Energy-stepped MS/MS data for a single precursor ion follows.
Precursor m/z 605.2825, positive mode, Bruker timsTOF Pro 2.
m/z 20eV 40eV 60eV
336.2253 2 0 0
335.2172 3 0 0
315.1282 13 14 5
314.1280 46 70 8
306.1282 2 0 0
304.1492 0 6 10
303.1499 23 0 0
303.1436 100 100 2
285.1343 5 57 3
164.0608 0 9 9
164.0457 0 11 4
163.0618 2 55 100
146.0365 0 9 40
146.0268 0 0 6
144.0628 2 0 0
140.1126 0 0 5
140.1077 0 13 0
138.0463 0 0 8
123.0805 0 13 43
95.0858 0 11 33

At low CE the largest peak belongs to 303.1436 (C15H19N4O3+); by high CE, 163.0618 (C7H7N4O+) is largest.
So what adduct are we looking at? [2M+H]+. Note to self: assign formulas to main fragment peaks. 303.1436 C15H19N4O3+; 285.1343 C15H17N4O2+; 163.0618 C7H7N4O+; 146.0365 C7H4N3O+; 140.1077 C8H14NO+; 123.0805 C8H11O+; 95.0858 C7H11+. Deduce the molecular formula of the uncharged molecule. C15H18N4O3. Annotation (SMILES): O=C(O)C1CCCCC1(C)NC(=O)c1ccc2[nH]nnc2c1. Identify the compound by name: 2-(1H-1,2,3-benzotriazole-5-amido)-2-methylcyclohexane-1-carboxylic acid.
